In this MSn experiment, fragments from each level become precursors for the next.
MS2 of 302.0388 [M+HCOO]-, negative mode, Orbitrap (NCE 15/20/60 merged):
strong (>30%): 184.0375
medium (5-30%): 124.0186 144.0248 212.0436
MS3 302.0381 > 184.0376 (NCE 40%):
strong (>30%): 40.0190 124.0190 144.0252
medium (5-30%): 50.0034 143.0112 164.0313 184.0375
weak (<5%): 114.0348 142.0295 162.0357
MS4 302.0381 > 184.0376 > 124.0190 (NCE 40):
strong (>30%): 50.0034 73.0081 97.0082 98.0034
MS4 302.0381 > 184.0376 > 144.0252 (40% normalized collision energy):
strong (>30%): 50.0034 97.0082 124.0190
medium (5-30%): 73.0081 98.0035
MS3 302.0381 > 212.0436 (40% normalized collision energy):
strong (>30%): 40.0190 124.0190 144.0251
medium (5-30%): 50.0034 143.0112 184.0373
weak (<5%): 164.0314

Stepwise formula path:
C11H7F3N3O4- -(C2H2O4)-> C9H5F3N3-
formula: C10H6F3N3O2
name: 1-[3-(trifluoromethyl)phenyl]-1H-1,2,3-triazole-4-carboxylic acid
smiles: FC(F)(F)c1cccc(-n2cc(C(=O)O)nn2)c1
